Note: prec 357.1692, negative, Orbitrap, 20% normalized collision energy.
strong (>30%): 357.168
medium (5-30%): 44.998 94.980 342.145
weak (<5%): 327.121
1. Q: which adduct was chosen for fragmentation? [M-H]-
2. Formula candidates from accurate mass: C25H26S (+2.7 ppm), C17H27F5S (+3.1 ppm), C21H26O5 (-4.3 ppm); 30 CHNOPSFCl formulas within 5 ppm
3. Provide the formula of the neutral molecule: C21H26O5
4. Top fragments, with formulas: 342.145 C20H22O5-, 327.121 C19H19O5-
5. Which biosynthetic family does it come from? Shikimates and Phenylpropanoids / Diarylheptanoids
6. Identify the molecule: Myricanol
7. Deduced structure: c1(OC)c2cc(c(O)c1OC)CCCCC(O)CCc1ccc(O)c-2c1
8. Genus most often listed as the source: Morella
